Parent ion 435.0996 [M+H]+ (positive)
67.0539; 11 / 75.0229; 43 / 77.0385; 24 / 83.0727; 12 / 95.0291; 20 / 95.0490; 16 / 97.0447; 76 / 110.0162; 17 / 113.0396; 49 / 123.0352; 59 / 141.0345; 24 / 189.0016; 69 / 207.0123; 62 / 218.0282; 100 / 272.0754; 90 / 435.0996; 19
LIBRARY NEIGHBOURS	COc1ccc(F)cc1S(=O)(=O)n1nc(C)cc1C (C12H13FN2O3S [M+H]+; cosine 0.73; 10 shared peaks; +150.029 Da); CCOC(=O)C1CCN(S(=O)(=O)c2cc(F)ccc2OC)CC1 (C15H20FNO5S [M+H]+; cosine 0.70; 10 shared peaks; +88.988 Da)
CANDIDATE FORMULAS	C18H18F4N2O4S (0.0 ppm), C17H19N6O4PS (-0.7 ppm), C13H22ClF3N6OS2 (-3.2 ppm), C25H20FO2PS (+4.0 ppm); 159 CHNOPSFCl formulas within 5 ppm
FORMULA	C18H18F4N2O4S
FRAGMENTS	272.0754 C12H15FNO3S+; 218.0282 C8H9FNO3S+; 97.0447 C6H6F+
NAME	2-{[1-(5-fluoro-2-methoxybenzenesulfonyl)pyrrolidin-3-yl]methoxy}-6-(trifluoromethyl)pyridine
SMILES	COc1ccc(F)cc1S(=O)(=O)N1CCC(COc2cccc(C(F)(F)F)n2)C1
INSTRUMENT	Orbitrap ID-X, MSn scans merged into one pseudo-MS2
COLLISION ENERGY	merged NCE 20/30/40/60
